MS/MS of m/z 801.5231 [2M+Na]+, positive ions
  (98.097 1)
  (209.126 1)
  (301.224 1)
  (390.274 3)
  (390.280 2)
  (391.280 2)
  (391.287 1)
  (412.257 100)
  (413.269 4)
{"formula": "C22H35N3O3", "fragments": "412.257 C22H35N3NaO3+", "groups": "carboxylic acid, tertiary amine, urea, benzene ring", "smiles": "Cc1ccccc1C(NC(=O)N1CCCC(N(C)CC(=O)O)CC1)C(C)(C)C", "instrument": "Bruker timsTOF Pro 2", "collision_energy": "stepped 20/40/60 eV"}
